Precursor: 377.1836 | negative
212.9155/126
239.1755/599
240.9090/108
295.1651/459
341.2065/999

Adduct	[M+Cl]-
Formula	C17H30N2O5
Class	Organoheterocyclic compounds > Epoxides > Oxirane carboxylic acids and derivatives
Smiles	CCOC(=O)C1OC1C(=O)NC(CC(C)C)C(=O)NCCC(C)C
Name	Aloxistatin
Instrument	Orbitrap ID-X
Collision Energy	NCE 20
